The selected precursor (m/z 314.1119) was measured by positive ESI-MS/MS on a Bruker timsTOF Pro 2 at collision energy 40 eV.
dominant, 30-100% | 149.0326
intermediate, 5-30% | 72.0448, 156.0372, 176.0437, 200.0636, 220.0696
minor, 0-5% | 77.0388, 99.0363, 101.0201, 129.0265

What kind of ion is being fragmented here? [M+H]+. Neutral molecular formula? C14H14F3N3O2. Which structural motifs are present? amide, benzene ring, pyrazole, trifluoromethyl. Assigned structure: O=C(Cn1ccc(C(F)(F)F)n1)NCCOc1ccccc1.
